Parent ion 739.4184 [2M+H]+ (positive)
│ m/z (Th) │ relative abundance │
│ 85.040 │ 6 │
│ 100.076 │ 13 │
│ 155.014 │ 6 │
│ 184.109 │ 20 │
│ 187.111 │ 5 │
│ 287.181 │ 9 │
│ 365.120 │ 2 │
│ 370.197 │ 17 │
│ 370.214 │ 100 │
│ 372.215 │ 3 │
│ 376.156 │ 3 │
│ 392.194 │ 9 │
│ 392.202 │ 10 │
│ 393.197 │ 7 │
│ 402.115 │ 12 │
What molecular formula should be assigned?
C21H27N3O3
Best-matching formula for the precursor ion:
C42H55N6O6+
Annotate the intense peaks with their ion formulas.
370.214 C21H28N3O3+; 187.111 C13H15O+; 184.109 C8H14N3O2+; 100.076 C5H10NO+; 85.040 C3H5N2O+
Count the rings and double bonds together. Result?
10
SMILES:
COC1CC(c2nnc(C)o2)N(C(=O)CC=Cc2ccc(C(C)C)cc2)C1
Instrument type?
Bruker timsTOF Pro 2
Which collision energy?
40 eV
Collision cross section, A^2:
267.7
